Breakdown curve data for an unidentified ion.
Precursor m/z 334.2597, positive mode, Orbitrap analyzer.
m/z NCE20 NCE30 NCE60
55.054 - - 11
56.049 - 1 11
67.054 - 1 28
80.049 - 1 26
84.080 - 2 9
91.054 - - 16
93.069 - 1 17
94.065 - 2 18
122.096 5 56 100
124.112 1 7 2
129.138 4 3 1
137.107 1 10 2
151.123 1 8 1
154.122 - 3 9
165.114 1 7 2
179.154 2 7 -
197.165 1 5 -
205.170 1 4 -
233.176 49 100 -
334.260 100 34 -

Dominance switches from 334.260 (C18H32N5O+) to 122.096 (C8H12N+) across the collision energy range.
Adduct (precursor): [M+H]+
Which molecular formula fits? C18H31N5O
Suggested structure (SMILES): c1c(CN2CCC(NC3CCOCC3)CC2)nnn1C1CCCC1
